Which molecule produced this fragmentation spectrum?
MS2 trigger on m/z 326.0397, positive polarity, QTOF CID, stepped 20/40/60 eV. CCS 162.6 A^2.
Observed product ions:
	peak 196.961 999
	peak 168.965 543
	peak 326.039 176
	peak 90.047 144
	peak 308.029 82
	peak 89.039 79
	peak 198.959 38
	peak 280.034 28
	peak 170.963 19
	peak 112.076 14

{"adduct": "[M+H]+", "formula": "C14H16BrNO3", "smiles": "Cc1ccc(Br)cc1C(=O)N1CCCC(C(=O)O)C1"}
